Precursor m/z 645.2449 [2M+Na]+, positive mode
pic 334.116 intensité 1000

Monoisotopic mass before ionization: 311.1270
Neutral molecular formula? C17H17N3O3
Annotate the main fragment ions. 334.116 C17H17N3NaO3+
MS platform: Bruker timsTOF Pro 2
Which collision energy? 20 eV
CCS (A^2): 257.8
